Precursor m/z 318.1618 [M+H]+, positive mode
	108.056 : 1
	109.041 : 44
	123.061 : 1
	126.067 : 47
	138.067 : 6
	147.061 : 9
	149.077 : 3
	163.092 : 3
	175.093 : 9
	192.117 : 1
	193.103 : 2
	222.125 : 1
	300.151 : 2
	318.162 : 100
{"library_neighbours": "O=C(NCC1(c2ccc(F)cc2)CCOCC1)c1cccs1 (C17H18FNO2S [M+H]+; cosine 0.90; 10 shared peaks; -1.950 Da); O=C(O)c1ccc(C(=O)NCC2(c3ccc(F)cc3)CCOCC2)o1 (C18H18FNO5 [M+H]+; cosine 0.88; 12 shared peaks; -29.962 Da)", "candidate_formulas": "C18H24NO2P (+0.2 ppm), C11H26Cl2FN5 (-1.3 ppm), C17H20FN3O2 (+1.8 ppm), C14H21F2N3O3 (-1.8 ppm), C15H25FNO3P (-3.4 ppm); 29 CHNOPSFCl formulas within 10 ppm", "formula": "C17H20FN3O2", "smiles": "C1CC(CNC(=O)c2cc(C)n[nH]2)(c2ccc(F)cc2)CCO1", "instrument": "Bruker timsTOF Pro 2", "collision_energy": "20 eV", "ccs": "174.7"}
